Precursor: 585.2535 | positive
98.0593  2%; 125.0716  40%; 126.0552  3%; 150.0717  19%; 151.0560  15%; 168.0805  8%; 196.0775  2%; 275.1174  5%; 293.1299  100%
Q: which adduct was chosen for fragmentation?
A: [2M+H]+
Q: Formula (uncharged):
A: C15H17FN2O3
Q: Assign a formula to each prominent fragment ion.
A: 293.1299 C15H18FN2O3+; 168.0805 C12H10N+; 150.0717 C9H9FN+
Q: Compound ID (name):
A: N-[3-(2-fluorophenyl)oxetan-3-yl]-2-oxopiperidine-4-carboxamide
Q: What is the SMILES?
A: O=C1CC(C(=O)NC2(c3ccccc3F)COC2)CCN1
Q: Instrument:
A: Bruker timsTOF Pro 2
Q: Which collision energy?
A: 40 eV
Q: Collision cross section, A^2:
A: 228.3
